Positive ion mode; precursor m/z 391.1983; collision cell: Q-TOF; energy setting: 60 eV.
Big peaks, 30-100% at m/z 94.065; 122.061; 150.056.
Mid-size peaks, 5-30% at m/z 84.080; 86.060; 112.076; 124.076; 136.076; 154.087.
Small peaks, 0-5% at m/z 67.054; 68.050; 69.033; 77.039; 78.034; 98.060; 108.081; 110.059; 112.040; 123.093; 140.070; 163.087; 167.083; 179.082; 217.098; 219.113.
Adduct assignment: [M+H]+. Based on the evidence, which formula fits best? C19H26N4O5. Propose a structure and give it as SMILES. Cc1nc(C2CC2)oc1C(=O)NCC1(O)CN(C(=O)C2CCC(=O)N(C)C2)C1.
